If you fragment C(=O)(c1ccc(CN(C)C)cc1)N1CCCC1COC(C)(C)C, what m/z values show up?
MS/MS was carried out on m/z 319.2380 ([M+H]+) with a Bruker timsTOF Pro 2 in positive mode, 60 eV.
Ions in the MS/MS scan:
strong (>30%): 90.0477 91.0552
medium (5-30%): 82.0663 89.0399 118.0424
weak (<5%): 100.0764 120.0821
CCS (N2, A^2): 193.7
